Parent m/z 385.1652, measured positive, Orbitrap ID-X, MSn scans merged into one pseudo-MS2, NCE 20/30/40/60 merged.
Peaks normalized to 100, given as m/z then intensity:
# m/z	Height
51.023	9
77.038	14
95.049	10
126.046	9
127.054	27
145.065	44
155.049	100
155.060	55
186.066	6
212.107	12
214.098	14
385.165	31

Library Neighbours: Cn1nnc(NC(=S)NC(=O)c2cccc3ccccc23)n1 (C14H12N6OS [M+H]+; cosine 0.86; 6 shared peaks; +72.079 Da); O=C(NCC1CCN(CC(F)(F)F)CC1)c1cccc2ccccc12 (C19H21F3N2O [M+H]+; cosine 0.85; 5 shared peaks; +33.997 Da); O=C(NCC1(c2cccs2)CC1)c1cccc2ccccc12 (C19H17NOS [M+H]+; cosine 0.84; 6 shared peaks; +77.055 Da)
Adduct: [M+H]+
Formula: C23H20N4O2
Fragments: 214.098 C12H12N3O+; 212.107 C14H14NO+; 155.049 C11H7O+; 127.054 C10H7+; 77.038 C6H5+
Diagnostic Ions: 77.038 = phenyl
Groups: amide, benzene ring, pyridine
Smiles: O=C(NCCCn1nc(-c2ccncc2)ccc1=O)c1ccc2ccccc2c1
